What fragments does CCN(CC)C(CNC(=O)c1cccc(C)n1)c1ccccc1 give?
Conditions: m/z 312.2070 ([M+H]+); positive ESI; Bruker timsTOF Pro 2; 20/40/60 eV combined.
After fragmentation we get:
s (over 30%) | 92.0498	239.1185
m (5 to 30%) | 103.0546	120.0449	221.1080	312.2072
w (up to 5%) | 65.0385	77.0385
Ion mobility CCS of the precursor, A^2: 178.6
